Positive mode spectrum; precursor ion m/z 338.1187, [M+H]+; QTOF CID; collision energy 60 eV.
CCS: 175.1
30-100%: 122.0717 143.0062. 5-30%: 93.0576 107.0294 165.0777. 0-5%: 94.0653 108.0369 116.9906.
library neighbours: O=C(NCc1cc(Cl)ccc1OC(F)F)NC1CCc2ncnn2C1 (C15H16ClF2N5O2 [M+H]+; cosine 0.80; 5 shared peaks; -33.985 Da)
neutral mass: 337.1106
candidate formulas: C9H21F2N3O6S (-1.5 ppm), C15H17ClFN5O (+2.5 ppm), C9H20N7O3PS (+8.4 ppm); 66 CHNOPSFCl formulas within 10 ppm
formula: C15H17ClFN5O
precursor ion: C15H18ClFN5O+
fragments: 165.0777 C7H9N4O+, 143.0062 C7H5ClF+, 122.0717 C6H8N3+, 108.0369 C7H5F+, 107.0294 C7H4F+
smiles: CN(Cc1c(F)cccc1Cl)C(=O)NCc1nnc2n1CCC2
